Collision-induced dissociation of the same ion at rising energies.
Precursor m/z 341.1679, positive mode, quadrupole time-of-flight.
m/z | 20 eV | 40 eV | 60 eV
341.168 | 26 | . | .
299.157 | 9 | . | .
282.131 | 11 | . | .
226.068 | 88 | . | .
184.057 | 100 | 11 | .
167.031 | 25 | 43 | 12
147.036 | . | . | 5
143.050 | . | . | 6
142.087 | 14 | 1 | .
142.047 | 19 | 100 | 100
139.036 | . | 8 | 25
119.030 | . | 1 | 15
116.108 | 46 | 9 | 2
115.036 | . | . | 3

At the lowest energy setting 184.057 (C9H8F2NO+) is the base peak; at the highest, 142.047 (C7H6F2N+) is.
Adduct: [M+H]+
Formula: C17H22F2N2O3
Smiles: CCC1CN(C(=O)CC(NC(C)=O)c2c(F)cccc2F)CCO1
Name: N-[1-(2,6-difluorophenyl)-3-(2-ethylmorpholin-4-yl)-3-oxopropyl]acetamide
